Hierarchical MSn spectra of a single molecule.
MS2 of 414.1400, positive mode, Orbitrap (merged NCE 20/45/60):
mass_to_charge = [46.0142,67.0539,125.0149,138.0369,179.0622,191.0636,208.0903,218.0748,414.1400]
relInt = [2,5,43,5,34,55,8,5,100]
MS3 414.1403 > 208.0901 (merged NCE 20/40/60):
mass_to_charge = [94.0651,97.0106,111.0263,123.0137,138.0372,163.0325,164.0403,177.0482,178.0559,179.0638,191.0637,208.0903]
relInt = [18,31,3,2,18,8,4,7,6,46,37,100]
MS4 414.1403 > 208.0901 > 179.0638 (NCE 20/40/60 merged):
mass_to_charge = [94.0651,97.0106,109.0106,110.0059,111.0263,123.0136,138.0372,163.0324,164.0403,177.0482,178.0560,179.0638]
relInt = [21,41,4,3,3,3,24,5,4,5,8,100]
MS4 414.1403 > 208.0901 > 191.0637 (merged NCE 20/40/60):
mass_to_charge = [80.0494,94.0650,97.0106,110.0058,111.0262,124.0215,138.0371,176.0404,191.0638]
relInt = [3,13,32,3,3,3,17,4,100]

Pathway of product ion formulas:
C22H25ClN3OS+ -(C12H11ClO)-> C10H14N3S+ -(CH3N)-> C9H11N2S+
C22H25ClN3OS+ -(C12H11ClO)-> C10H14N3S+ -(H3N)-> C10H11N2S+
adduct: [M+H]+
formula: C22H24ClN3OS
smiles: Cn1cc(-c2cccs2)nc1CCNC(=O)C1(c2ccc(Cl)cc2)CCCC1
